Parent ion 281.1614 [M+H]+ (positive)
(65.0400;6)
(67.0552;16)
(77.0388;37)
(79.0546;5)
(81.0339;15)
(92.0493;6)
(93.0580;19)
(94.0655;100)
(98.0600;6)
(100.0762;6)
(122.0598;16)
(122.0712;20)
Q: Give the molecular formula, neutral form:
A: C13H20N4O3
Q: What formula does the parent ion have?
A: C13H21N4O3+
Q: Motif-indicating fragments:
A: 100.0762 = methylene-morpholinium
Q: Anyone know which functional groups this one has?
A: amide; methoxy; morpholine
Q: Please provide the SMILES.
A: O=C(C1CCCc2[nH]nnc21)N1CCOC(COC)C1
Q: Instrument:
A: Bruker timsTOF Pro 2
Q: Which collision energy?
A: 60 eV
Q: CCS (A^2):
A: 162.4
